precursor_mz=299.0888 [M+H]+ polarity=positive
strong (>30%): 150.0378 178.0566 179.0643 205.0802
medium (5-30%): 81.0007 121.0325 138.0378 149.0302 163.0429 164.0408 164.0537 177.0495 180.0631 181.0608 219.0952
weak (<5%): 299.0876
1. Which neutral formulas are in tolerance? C10H19O8P (-0.8 ppm), C13H18N2O2S2 (+1.9 ppm), C9H15F5O5 (-8.2 ppm); 51 CHNOPSFCl formulas within 10 ppm
2. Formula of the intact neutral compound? C13H18N2O2S2
3. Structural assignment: O=S(C)(=O)CC(C)N(C)c1nc2cccc(C)c2s1
4. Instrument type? Bruker timsTOF Pro 2
5. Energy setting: 40 eV
6. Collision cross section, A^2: 162.2
